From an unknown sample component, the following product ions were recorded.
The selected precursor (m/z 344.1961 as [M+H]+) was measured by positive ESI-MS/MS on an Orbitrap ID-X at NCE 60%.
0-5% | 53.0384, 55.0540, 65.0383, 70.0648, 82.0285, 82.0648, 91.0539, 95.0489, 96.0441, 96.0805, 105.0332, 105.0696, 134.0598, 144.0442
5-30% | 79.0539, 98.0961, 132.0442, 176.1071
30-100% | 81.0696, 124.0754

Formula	C19H25N3O3
Smiles	O=C(C(NC(=O)N1CCCC2CC21)c1ccccc1)N1CCOCC1
